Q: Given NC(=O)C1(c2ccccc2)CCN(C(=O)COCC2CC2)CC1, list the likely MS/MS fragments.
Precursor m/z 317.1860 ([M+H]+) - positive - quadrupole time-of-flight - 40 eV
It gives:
	mass_to_charge: 70.0655, i: 5
	mass_to_charge: 88.0392, i: 48
	mass_to_charge: 115.0539, i: 8
	mass_to_charge: 117.0691, i: 6
	mass_to_charge: 127.0538, i: 7
	mass_to_charge: 128.0628, i: 27
	mass_to_charge: 131.0858, i: 19
	mass_to_charge: 143.0860, i: 99
	mass_to_charge: 144.0937, i: 4
	mass_to_charge: 158.0959, i: 31
	mass_to_charge: 160.1113, i: 27
	mass_to_charge: 172.1136, i: 5
	mass_to_charge: 217.1340, i: 9
	mass_to_charge: 218.1173, i: 100
Ion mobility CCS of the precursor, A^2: 175.9
